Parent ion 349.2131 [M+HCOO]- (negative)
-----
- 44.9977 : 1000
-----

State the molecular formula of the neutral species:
C18H28N2O2
Report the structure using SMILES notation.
Cc1ccccc1C(C)(C)CNC(=O)NC1CCCOCC1
Proposed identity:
3-[2-methyl-2-(2-methylphenyl)propyl]-1-(oxepan-4-yl)urea
MS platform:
Orbitrap ID-X
Collision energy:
NCE 60%
